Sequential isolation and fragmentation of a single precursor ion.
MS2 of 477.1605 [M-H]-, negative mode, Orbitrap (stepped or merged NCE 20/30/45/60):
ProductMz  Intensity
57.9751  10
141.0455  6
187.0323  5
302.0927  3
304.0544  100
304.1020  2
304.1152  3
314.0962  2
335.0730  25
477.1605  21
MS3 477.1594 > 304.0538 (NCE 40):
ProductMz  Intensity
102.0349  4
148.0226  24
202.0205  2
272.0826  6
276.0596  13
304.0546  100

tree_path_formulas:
C25H25N4O4S- -(C8H15NO3)-> C17H10N3OS-
Formula: C25H26N4O4S
Smiles: COc1ccc(C)cc1-n1c(SCC(=O)NCC2CCCO2)nc2c([nH]c3ccccc32)c1=O
